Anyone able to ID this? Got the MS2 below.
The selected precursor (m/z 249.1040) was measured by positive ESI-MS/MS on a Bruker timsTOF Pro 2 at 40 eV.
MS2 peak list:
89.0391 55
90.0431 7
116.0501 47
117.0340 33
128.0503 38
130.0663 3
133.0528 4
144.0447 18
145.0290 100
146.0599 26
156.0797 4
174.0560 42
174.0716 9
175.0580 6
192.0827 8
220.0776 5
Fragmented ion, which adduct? [M+H]+. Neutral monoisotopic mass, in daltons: 248.0961. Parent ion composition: C13H14FN2O2+. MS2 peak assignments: 145.0290 C9H5O2+, 116.0501 C5H7FNO+, 89.0391 C7H5+. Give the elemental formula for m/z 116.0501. C5H7FNO+. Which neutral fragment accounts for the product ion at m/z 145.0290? C4H9FN2. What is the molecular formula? C13H13FN2O2. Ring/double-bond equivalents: 8. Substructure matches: amide; lactam; benzene ring. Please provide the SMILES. O=C1NCC(C(=O)N2CC(F)C2)c2ccccc21.
